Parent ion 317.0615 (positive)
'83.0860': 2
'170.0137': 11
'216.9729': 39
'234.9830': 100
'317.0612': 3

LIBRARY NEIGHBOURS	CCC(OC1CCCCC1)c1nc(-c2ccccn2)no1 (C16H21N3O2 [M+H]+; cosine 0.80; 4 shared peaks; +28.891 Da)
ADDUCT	[M+H]+
FORMULA	C14H17ClO4S
FRAGMENTS	234.9830 C8H8ClO4S+; 216.9729 C8H6ClO3S+; 170.0137 C8H7ClO2+
SMILES	O=S(=O)(CC1CCCC1)c1cc2c(cc1Cl)OCCO2
INSTRUMENT	Bruker timsTOF Pro 2
COLLISION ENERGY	20 eV
